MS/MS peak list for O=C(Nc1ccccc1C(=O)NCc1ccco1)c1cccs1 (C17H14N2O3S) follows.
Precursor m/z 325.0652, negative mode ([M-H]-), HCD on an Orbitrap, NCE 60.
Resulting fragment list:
41.9980 , 25 = CNO- | 56.9799 , 3 | 82.9955 , 100 = C4H3S- | 96.0448 , 3 = C5H6NO- | 97.0289 , 3 | 118.0292 , 6 = C7H4NO- | 145.0399 , 3 = C8H5N2O- | 161.0348 , 55 = C8H5N2O2- | 198.0550 , 2 = C12H8NO2- | 227.0276 , 7 = C12H7N2OS- | 241.0609 , 8 = C13H9N2O3-
